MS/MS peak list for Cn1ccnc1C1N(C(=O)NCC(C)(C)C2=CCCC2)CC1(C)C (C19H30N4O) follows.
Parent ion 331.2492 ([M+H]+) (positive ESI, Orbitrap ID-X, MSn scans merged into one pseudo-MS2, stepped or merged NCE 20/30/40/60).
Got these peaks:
tall | 107.060 [C6H7N2+]	121.076 [C7H9N2+]	137.107 [C8H13N2+]
medium | 53.039 [C4H5+]	56.049	80.049 [C5H6N+]	81.045 [C4H5N2+]	83.060 [C4H7N2+]	106.053 [C6H6N2+]	108.081 [C7H10N+]	122.084 [C7H10N2+]
short | 42.034 [C2H4N+]	54.034	55.054 [C4H7+]	94.065 [C6H8N+]	95.060 [C5H7N2+]
